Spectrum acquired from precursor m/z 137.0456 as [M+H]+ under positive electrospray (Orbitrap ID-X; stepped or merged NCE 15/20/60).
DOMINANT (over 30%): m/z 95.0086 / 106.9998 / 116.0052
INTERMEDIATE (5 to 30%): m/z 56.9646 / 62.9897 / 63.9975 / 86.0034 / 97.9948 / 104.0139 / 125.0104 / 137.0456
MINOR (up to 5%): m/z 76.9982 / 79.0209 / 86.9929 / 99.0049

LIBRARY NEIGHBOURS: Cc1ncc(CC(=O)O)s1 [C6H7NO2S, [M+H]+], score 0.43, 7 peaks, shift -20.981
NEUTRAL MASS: 136.0385
FORMULA: C5H4N4O
